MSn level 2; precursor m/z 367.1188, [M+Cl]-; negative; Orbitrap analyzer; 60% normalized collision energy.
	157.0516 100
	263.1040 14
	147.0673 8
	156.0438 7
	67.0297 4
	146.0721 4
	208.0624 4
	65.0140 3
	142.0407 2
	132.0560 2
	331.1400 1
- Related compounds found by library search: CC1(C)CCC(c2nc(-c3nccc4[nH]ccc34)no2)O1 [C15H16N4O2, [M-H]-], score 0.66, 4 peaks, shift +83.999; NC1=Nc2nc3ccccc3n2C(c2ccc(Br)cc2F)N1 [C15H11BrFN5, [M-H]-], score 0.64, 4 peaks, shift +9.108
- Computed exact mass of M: 332.1498
- What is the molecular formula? C17H16N8
- Parent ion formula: C17H16ClN8-
- Fragment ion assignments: 157.0516 C8H5N4-; 156.0438 C8H4N4-; 67.0297 C3H3N2-
- Assign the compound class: Benzimidazoles
- Structure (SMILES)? n1c[nH]c2cc(Nc3nccc(Nc4cc(C5CC5)[nH]n4)n3)ccc12
